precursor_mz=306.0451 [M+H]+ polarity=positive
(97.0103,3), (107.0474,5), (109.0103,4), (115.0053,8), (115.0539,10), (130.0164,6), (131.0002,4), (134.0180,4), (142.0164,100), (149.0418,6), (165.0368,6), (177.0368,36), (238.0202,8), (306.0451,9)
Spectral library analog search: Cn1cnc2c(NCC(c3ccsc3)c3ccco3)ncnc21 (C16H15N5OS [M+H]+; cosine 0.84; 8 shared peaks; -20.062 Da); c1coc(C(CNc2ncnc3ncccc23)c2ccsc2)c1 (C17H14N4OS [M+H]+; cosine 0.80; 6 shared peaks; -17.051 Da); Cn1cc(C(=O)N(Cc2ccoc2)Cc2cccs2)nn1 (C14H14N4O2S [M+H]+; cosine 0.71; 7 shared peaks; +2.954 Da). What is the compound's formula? C14H12ClN3OS. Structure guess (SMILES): Clc1cnc(NCC(c2ccsc2)c2ccco2)nc1. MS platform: Orbitrap ID-X. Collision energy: merged NCE 15/20/60.
